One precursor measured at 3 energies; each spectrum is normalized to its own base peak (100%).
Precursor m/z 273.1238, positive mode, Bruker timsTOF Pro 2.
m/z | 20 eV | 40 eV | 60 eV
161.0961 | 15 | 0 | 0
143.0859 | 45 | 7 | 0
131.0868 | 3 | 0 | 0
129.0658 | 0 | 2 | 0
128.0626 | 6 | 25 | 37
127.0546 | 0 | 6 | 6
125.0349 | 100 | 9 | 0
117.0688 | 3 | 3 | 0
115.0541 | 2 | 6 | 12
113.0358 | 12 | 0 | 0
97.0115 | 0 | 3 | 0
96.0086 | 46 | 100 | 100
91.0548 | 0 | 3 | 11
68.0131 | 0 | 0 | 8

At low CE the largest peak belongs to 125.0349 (C5H5N2O2+); by high CE, 96.0086 (C4H2NO2+) is largest.
Adduct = [M+H]+
Fragments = 161.0961 C11H13O+; 143.0859 C11H11+; 128.0626 C10H8+; 125.0349 C5H5N2O2+; 115.0541 C9H7+; 113.0358 C4H5N2O2+; 96.0086 C4H2NO2+; 91.0548 C7H7+
Formula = C15H16N2O3
Smiles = c1ccccc1C1OCCC1CNC(=O)c1cocn1
